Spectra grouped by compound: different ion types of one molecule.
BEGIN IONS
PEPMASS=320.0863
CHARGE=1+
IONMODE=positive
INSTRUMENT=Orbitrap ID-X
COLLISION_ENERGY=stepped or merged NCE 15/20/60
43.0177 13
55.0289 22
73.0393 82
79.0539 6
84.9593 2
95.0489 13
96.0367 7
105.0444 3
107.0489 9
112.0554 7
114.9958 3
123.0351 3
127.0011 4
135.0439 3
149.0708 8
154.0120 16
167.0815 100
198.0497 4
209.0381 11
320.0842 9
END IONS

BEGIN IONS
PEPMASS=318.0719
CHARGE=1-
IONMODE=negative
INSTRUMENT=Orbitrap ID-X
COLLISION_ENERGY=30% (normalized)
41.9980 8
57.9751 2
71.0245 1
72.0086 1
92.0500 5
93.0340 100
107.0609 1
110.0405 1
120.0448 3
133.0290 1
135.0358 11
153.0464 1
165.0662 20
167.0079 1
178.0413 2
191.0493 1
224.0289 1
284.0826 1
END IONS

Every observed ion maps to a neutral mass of 319.0790 from 320.0863 as [M+H]+, 319.0792 from 318.0719 as [M-H]-.
Formula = C15H14FN3O2S
Fragments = from the [M+H]+ precursor, 167.0815 C8H11N2O2+; 154.0120 C7H5FNS+; 95.0489 C6H7O+; 73.0393 C2H5N2O+; 55.0289 C2H3N2+
Name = N-(4-fluorophenyl)-2-(phenoxyacetyl)hydrazinecarbothioamide
Smiles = O=C(COc1ccccc1)NNC(=S)Nc1ccc(F)cc1
